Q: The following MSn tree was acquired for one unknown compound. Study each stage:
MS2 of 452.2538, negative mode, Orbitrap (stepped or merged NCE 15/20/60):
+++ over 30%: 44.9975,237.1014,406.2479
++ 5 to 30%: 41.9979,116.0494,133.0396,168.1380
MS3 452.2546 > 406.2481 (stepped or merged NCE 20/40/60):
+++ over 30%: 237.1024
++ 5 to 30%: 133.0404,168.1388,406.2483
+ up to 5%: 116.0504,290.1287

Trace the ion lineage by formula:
C26H34N3O4- -(CH2O2)-> C25H32N3O2-
1. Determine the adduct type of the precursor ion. [M+HCOO]-
2. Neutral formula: C25H33N3O2
3. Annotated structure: CC(C)C1CCC(C(=O)NC(Cc2ccccc2)C(=O)NCc2ccccn2)CC1
